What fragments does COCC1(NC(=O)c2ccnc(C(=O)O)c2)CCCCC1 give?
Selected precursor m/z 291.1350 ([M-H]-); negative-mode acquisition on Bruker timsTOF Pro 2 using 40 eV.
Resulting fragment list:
strong (>30%): 78.035 247.146
medium (5-30%): 111.080 119.024 121.041 122.025 215.119
weak (<5%): 91.030 103.030 104.039 109.066
Ion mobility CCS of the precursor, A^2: 181.9
